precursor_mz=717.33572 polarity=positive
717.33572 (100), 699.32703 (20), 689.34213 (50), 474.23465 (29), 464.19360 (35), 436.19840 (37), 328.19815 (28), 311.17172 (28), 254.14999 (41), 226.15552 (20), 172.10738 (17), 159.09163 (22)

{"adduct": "[M+H]+", "neutral_mass": "716.3282", "formula": "C36H44N8O8", "neutral_losses": "H2O (water) to 699.32703; CO (carbon monoxide) to 689.34213", "rdbe": "19", "smiles": "CC(C)C1NC(=O)CNC(=O)C2CCCN2C(=O)C(Cc2c[nH]c3ccccc23)NC(=O)CNC(=O)C(Cc2ccc(O)cc2)NC(=O)CNC1=O", "name": "Cyclo(glycyltryptophylprolylglycylvalylglycyltyrosyl)", "instrument": "Orbitrap ID-X", "collision_energy": "NCE 20%"}
